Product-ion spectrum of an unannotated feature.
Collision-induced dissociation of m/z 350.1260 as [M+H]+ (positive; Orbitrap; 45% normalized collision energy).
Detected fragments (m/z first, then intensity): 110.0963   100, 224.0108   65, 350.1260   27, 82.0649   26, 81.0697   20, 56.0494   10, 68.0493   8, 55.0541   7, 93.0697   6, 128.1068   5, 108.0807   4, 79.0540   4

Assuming [M+H]+, subtracting the adduct gives 350.1260 - 1.0073 = 349.1187 Da for the neutral.
Elemental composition C17H20ClN3O3 (-1.7 ppm, RDBE 9), picked from 39 formulas within 5 ppm.
Fragments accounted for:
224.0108 C10H7ClNO3+, loss of C7H14N2
110.0963 C7H12N+, loss of C10H9ClN2O3
82.0649 C5H8N+, loss of C12H13ClN2O3
81.0697 C6H9+, loss of C11H12ClN3O3
68.0493 C4H6N+, loss of C13H15ClN2O3
56.0494 C3H6N+, loss of C14H15ClN2O3
55.0541 C4H7+, loss of C13H14ClN3O3
Annotated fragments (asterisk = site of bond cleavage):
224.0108 *C(=O)c1cc(Cl)cc2c1OCC(=O)N2C
110.0963 *C1CN2CCC1CC2
82.0649 *C1CCN(*)CC1
It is Azasetron, C17H20ClN3O3; SMILES string CN1C(=O)COc2c(C(=O)NC3CN4CCC3CC4)cc(Cl)cc21.
What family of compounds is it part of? Benzoxazines / Benzoxazinones
